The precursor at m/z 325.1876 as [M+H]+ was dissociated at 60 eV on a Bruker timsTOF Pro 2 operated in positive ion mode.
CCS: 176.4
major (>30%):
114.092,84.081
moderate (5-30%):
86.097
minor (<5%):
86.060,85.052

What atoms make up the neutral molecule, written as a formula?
C15H24N4O4
Any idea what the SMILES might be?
CCc1noc(COC2CN(C(=O)C3COCCN3CC)C2)n1
